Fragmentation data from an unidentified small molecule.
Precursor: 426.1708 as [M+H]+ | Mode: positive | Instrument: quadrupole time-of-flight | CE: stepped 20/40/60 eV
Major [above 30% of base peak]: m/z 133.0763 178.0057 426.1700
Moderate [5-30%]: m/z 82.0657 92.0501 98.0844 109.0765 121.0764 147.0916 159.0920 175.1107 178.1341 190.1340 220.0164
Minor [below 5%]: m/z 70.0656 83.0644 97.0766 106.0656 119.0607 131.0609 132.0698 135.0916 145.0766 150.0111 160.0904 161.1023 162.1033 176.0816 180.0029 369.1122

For [M+H]+ the neutral molecule weighs 426.1708 - 1.0073 = 425.1635.
Of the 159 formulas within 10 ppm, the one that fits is C22H24ClN5O2 (+3.9 ppm, RDBE 13).
MS2 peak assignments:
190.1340 C11H16N3+, loss of C11H9ClN2O2
178.1341 C10H16N3+, loss of C12H9ClN2O2
178.0057 C9H5ClNO+, loss of C13H20N4O
133.0763 C8H9N2+, loss of C14H16ClN3O2
121.0764 C7H9N2+, loss of C15H16ClN3O2
109.0765 C6H9N2+, loss of C16H16ClN3O2
82.0657 C5H8N+, loss of C17H17ClN4O2
Suggested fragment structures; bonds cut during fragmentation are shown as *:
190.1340 *Cc1cccnc1N1CCN(C)CC1
178.1341 *c1cccnc1N1CCN(C)CC1
178.0057 *c1onc(-c2ccccc2Cl)c1*
109.0765 *NCc1cccnc1*
The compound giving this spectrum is 3-(2-chlorophenyl)-5-methyl-N-{[2-(4-methylpiperazin-1-yl)pyridin-3-yl]methyl}-1,2-oxazole-4-carboxamide, C22H24ClN5O2, SMILES c1(Cl)ccccc1-c1noc(C)c1C(=O)NCc1cccnc1N1CCN(C)CC1.
